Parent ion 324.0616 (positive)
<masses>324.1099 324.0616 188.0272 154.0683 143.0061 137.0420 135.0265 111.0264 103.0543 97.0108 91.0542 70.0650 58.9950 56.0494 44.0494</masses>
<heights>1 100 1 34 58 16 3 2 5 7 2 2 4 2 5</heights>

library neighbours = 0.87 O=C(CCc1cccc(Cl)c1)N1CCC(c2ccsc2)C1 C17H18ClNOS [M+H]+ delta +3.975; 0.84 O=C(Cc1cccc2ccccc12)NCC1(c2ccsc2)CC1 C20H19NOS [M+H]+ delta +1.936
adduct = [M+H]+
candidate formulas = C16H15ClFNOS (-1.1 ppm), C12H13F3NO4P (+2.8 ppm), C9H6F5N7O (-3.3 ppm), C9H12ClF2N7S (+3.6 ppm); 39 CHNOPSFCl formulas within 5 ppm
formula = C16H15ClFNOS
fragments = 154.0683 C8H12NS+, 143.0061 C7H5ClF+, 137.0420 C8H9S+
smiles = O=C(Cc1c(F)cccc1Cl)N1CCC(c2ccsc2)C1
instrument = Orbitrap ID-X
collision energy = NCE 20/45/60 merged
